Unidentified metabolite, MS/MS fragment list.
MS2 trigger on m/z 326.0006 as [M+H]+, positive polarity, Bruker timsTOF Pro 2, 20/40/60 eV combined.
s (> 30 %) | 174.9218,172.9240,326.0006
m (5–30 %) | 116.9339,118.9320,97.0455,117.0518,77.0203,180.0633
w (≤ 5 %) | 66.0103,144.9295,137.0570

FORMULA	C11H11BrF3NO2
SMILES	O=C(c1ccc(Br)o1)N1CCCC(C(F)(F)F)C1
